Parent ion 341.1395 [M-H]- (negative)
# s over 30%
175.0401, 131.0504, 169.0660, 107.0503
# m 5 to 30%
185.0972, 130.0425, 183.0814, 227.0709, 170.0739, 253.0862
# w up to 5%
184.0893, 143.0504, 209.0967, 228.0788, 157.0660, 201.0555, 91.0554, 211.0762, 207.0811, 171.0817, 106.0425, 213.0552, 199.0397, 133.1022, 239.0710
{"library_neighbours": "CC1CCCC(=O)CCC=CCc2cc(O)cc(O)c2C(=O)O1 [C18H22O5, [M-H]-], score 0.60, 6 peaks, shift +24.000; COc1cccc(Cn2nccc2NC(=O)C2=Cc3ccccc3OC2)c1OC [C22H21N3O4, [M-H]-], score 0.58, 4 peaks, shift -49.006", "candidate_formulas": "C20H22O5 (+0.2 ppm), C14H15FN10 (+0.8 ppm), C13H22N6O3S (-1.9 ppm); 27 CHNOPSFCl formulas within 5 ppm", "formula": "C20H22O5", "fragments": "175.0401 C10H7O3-; 169.0660 C12H9O-; 131.0504 C9H7O-", "class": "Phenylpropanoids and polyketides > Coumarins and derivatives > Hydroxycoumarins", "smiles": "C=CC(C)(CC1CC(C)C(=O)O1)c1c(O)c2c(C)cccc2oc1=O", "instrument": "Orbitrap ID-X", "collision_energy": "NCE 60%"}
